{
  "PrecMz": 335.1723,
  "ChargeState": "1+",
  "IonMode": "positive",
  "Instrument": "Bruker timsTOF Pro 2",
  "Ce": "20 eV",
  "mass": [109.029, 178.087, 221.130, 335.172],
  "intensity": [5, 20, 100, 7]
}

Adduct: [M+H]+
Formula: C16H22N4O4
Groups: amide; methoxy; tertiary amine; piperidine; furan
Smiles: COCc1noc(CN2CCC(NC(=O)c3ccoc3C)CC2)n1
Name: N-(1-{[3-(methoxymethyl)-1,2,4-oxadiazol-5-yl]methyl}piperidin-4-yl)-2-methylfuran-3-carboxamide
